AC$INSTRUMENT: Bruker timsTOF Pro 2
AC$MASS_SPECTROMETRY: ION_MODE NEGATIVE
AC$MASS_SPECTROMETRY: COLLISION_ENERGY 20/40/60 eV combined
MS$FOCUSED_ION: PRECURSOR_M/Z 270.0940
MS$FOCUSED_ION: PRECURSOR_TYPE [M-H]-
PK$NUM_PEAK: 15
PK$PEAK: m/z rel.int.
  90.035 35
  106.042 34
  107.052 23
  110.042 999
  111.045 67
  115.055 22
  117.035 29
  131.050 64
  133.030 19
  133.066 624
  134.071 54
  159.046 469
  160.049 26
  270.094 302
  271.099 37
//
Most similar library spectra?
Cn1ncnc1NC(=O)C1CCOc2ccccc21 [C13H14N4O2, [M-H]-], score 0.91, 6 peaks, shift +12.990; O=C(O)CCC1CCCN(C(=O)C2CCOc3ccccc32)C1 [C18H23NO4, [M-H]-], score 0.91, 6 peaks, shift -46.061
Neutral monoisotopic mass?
271.1009
Formulas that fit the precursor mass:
C16H14FNO2 (+1.5 ppm), C11H17F4NS (-1.9 ppm), C13H15F2NO3 (-2.7 ppm), C10H16F3NO4 (-6.9 ppm), C9H19F2N3S2 (+9.0 ppm); 24 CHNOPSFCl formulas within 10 ppm
Candidate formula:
C16H14FNO2
Best-matching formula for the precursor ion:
C16H13FNO2-
Which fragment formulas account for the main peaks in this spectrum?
159.046 C10H7O2-; 131.050 C9H7O-; 110.042 C6H5FN-; 106.042 C7H6O-; 90.035 C6H4N-
Predicted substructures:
amide; benzene ring; aryl fluoride
Putative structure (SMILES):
O=C(Nc1ccc(F)cc1)C1CCOc2ccccc21
